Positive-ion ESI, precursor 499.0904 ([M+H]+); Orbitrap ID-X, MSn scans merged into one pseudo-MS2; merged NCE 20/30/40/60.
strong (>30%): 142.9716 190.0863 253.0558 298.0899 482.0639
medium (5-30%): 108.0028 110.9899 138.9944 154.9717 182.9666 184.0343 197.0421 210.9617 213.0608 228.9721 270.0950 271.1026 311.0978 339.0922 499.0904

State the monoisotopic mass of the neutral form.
498.0839
Formula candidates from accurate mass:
C19H24F2O9S2 (+0.3 ppm), C25H23ClN2O3S2 (-1.5 ppm), C11H21Cl2F5N6O6 (+2.3 ppm); 287 CHNOPSFCl formulas within 5 ppm
Identify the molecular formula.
C25H23ClN2O3S2
Annotate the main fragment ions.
482.0639 C25H21ClNO3S2+, 298.0899 C17H16NO2S+, 270.0950 C16H16NOS+, 210.9617 C9H4ClO2S+, 182.9666 C8H4ClOS+, 154.9717 C7H4ClS+, 142.9716 C6H4ClS+, 108.0028 C6H4S+
Class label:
Morpholines
Which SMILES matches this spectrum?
C1COCCN1c1ccc(C2(c3ccsc3)CC(O)=C(Sc3ccccc3Cl)C(=O)N2)cc1
Any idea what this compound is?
GNE-140
